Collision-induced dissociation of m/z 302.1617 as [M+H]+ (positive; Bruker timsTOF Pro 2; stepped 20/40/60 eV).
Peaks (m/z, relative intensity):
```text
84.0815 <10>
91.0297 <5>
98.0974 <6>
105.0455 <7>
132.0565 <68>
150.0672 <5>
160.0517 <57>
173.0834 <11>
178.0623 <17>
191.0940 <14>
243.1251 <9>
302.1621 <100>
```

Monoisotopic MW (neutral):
301.1539
Looking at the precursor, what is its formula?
C15H20N5O2+
Can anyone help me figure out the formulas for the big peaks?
191.0940 C9H11N4O+; 173.0834 C9H9N4+; 160.0517 C8H6N3O+; 132.0565 C7H6N3+; 84.0815 C5H10N+
Annotate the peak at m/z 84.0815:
C5H10N+
What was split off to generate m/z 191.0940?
C6H9NO
Neutral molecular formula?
C15H19N5O2
Total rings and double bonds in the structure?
9
Which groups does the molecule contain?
amide; lactam; pyridine; imidazole
What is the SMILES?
CN(C(=O)c1ccnc2c1ncn2C)C1CCCCNC1=O
